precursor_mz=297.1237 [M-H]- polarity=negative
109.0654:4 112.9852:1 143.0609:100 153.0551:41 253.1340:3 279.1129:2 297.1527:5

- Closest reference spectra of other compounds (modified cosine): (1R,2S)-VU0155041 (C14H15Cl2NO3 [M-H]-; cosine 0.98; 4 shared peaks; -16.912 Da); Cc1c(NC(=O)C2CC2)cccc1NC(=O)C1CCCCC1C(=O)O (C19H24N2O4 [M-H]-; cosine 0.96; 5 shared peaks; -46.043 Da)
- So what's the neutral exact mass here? 298.1317
- Molecular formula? C17H18N2O3
- Composition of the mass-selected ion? C17H17N2O3-
- Assign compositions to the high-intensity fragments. 153.0551 C8H9O3-, 143.0609 C9H7N2-, 109.0654 C7H9O-
- Which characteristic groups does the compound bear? carboxylic acid, amide, benzene ring, pyridine
- Propose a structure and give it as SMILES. O=C(O)C1CCCCC1C(=O)Nc1cnc2ccccc2c1
- Which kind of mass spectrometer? Orbitrap ID-X
- Collision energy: 30% (normalized)
